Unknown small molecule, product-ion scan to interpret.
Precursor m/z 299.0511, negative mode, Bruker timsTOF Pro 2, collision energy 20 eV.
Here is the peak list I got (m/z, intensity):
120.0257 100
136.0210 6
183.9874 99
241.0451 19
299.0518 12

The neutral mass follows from [M-H]- as 299.0511 + 1.0073 = 300.0584 Da.
Accurate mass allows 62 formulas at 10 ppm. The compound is C12H13FN2O4S (+1.2 ppm, 7 rings plus double bonds).
Sub-formulas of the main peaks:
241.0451 C10H10FN2O2S-, loss of C2H2O2
183.9874 C7H3FNO2S-, loss of C5H9NO2
120.0257 C7H3FN-, loss of C5H9NO4S
Rough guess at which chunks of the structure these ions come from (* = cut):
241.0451 *N(CCC)S(=O)(=O)c1ccc(F)cc1C#N
183.9874 *S(=O)(=O)c1ccc(F)cc1C#N
120.0257 *c1ccc(F)cc1C#N
Conclusion: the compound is OC(=O)CN(CCC)S(=O)(=O)c1ccc(F)cc1C#N, formula C12H13FN2O4S.
